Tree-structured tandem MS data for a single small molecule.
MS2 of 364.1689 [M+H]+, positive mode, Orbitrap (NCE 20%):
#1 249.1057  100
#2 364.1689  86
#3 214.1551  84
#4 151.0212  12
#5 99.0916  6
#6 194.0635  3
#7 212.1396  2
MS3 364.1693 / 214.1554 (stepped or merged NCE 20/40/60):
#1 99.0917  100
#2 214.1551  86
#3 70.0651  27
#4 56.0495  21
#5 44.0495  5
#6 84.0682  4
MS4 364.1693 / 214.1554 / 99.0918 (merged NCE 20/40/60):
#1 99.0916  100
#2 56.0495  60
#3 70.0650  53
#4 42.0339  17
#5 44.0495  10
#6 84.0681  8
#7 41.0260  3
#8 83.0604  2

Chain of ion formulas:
C18H26N3O3S+, minus C8H6OS gives C10H20N3O2+, minus C5H9NO2 gives C5H11N2+
Q: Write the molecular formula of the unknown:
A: C18H25N3O3S
Q: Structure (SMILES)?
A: O=C(CN1CCN(C(=O)C2CC2c2ccsc2)CC1)N1CCOCC1
